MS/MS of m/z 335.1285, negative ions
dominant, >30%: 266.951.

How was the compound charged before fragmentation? [M+Cl]-
Identify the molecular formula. C16H20N4O2
RDBE: 9
MS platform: Orbitrap ID-X
CE: 15% (normalized)
